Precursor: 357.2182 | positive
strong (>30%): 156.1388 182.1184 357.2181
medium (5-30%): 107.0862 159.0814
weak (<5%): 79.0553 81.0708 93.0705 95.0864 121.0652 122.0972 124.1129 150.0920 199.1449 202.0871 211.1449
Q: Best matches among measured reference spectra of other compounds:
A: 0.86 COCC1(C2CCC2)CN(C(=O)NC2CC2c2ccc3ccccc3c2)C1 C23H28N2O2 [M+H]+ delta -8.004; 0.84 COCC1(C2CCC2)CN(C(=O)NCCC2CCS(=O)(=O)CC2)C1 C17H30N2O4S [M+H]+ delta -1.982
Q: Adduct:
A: [M+H]+
Q: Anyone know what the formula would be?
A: C21H28N2O3
Q: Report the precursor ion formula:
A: C21H29N2O3+
Q: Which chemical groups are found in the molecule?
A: methoxy, urea, benzene ring, furan
Q: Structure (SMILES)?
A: COCC1(C2CCC2)CN(C(=O)NCCc2c(C)oc3ccccc23)C1
Q: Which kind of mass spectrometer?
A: Bruker timsTOF Pro 2
Q: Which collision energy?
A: 20 eV
Q: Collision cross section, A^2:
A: 185.3
